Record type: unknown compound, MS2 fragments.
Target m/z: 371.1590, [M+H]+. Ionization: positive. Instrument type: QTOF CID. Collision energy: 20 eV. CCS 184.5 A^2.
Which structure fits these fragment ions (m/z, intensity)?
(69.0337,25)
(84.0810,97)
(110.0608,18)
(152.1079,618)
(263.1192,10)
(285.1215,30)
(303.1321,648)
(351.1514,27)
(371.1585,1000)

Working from [M+H]+: M = 371.1590 - 1.0073 = 370.1517 Da.
Mass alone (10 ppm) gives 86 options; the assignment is C18H21F3N2O3, error +3.5 ppm, RDBE 8.
Explained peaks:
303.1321 C14H18F3N2O2+, loss of C4H4O
84.0810 C5H10N+, loss of C13H12F3NO3; tetrahydropyridinium (piperidine type)
Here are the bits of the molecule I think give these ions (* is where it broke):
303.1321 *N1CCC(NC(=O)COc2ccccc2C(F)(F)F)CC1
84.0810 *C1CCN(*)CC1
Taken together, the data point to O=C(COc1ccccc1C(F)(F)F)NC1CCN(C(=O)C2CC2)CC1 (C18H21F3N2O3).
